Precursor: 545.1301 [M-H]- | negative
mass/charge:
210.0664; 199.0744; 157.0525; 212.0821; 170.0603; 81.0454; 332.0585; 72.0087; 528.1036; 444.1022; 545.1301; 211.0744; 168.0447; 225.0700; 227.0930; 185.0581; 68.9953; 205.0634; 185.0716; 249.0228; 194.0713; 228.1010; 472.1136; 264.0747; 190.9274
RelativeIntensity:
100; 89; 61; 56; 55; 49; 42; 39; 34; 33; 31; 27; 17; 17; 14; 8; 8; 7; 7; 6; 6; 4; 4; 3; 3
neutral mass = 546.1394
candidate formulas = C19H35Cl2F2O9P (+1.8 ppm), C20H35O11PS2 (+2.8 ppm), C24H31FO9S2 (-3.6 ppm), C25H22ClF3N6O3 (-3.7 ppm), C27H26Cl2F2N4O2 (-5.0 ppm); 343 CHNOPSFCl formulas within 5 ppm
formula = C25H22ClF3N6O3
class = Amino acids, peptides, and analogues
groups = carboxylic acid; primary amine; benzene ring; pyrazole; pyrimidine; trifluoromethyl; aryl chloride
smiles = c1cn(-c2cc(Cl)ccc2C(Oc2cc(-c3ccc(CC(N)C(=O)O)cc3)nc(N)n2)C(F)(F)F)nc1C
name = Telotristat
instrument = Orbitrap ID-X
collision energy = stepped or merged NCE 20/30/60
